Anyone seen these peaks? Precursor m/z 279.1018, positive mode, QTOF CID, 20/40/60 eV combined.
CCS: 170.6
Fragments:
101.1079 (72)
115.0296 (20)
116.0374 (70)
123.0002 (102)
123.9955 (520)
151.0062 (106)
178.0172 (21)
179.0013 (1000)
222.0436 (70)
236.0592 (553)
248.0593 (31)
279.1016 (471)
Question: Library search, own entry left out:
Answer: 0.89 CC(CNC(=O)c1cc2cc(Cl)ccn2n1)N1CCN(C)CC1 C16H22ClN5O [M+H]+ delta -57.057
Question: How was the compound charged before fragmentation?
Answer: [M+H]+
Question: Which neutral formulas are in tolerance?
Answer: C9H16FN4O3P (+0.4 ppm), C6H14F4N6S (+3.0 ppm), C6H17F2N4O4P (-3.7 ppm), C13H15ClN4O (+3.9 ppm), C16H13F3O (+9.6 ppm); 33 CHNOPSFCl formulas within 10 ppm
Question: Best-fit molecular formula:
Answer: C13H15ClN4O
Question: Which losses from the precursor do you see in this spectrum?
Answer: CH5N (methylamine) to 248.0593
Question: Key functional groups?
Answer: amide; tertiary amine; benzene ring; piperazine; pyrazole; aryl chloride
Question: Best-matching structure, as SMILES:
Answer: CN1CCN(C(=O)c2n[nH]c3ccc(Cl)cc23)CC1
